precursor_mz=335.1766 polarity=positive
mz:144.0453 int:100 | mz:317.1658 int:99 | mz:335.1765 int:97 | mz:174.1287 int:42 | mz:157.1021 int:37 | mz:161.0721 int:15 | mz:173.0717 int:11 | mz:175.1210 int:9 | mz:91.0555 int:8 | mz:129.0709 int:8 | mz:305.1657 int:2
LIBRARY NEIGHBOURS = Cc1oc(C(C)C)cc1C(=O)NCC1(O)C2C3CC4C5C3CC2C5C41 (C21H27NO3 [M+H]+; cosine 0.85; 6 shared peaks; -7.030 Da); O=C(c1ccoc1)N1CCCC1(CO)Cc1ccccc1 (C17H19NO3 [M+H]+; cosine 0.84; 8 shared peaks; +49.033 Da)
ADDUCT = [M+H]+
FORMULA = C21H22N2O2
FRAGMENTS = 317.1658 C21H21N2O+, 174.1287 C12H16N+, 144.0453 C9H6NO+
NEUTRAL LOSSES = H2O (water) to 317.1658
SMILES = N#CCc1cccc(C(=O)N2CCCC2(CO)Cc2ccccc2)c1
INSTRUMENT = Bruker timsTOF Pro 2
COLLISION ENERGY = 20 eV
